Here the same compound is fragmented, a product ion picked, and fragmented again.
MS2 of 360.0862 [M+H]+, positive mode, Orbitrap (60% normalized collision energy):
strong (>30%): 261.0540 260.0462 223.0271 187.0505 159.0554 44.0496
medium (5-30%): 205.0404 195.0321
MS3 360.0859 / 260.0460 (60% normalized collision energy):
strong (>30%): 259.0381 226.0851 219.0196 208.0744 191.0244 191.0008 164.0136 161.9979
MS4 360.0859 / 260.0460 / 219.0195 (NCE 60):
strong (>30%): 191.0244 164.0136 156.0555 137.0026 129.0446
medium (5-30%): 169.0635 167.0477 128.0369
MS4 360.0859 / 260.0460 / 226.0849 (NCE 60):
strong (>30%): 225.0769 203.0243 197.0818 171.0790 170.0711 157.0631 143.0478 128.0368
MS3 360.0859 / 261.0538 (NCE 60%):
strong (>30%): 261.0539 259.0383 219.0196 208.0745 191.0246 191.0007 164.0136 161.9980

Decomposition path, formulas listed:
C16H15ClN5O3+, minus CH9ClN2O gives C15H6N3O2+, minus C2H3N gives C13H3N2O2+
C16H15ClN5O3+, minus C4H5NO2 gives C12H10ClN4O+
Formula: C16H14ClN5O3. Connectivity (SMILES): NC(=O)c1ccc(NC(=O)c2ccc(Cl)c(N3CCNC3=O)c2)cn1.
